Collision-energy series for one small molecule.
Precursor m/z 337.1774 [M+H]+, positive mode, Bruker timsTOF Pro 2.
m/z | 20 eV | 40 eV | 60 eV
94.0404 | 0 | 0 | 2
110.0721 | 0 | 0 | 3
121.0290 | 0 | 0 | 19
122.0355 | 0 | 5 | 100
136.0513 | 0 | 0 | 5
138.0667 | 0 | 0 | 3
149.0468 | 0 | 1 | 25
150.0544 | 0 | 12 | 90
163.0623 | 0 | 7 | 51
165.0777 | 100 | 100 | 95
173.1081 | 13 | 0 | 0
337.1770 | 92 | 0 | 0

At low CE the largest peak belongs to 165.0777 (C7H9N4O+); by high CE, 122.0355 (C5H4N3O+) is largest.
formula: C18H20N6O
smiles: CN(C)c1ncc(NC(=O)N2CCc3c(CC#N)cccc3C2)cn1
